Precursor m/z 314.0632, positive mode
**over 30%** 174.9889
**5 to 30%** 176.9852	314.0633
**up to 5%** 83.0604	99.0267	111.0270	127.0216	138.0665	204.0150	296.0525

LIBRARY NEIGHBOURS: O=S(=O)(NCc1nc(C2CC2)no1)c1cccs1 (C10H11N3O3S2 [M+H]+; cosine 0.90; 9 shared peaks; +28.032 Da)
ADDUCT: [M+H]+
NEUTRAL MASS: 313.0555
CANDIDATE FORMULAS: C11H15Cl2F2N3O (-0.3 ppm), C12H15N3O3S2 (+1.4 ppm), C10H16ClNO8 (-1.7 ppm); 64 CHNOPSFCl formulas within 10 ppm
FORMULA: C12H15N3O3S2
PRECURSOR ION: C12H16N3O3S2+
RDBE: 7
SMILES: CCc1ccc(S(=O)(=O)NCc2nc(C3CC3)no2)s1
INSTRUMENT: Bruker timsTOF Pro 2
COLLISION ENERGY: 20 eV
CCS: 170.5
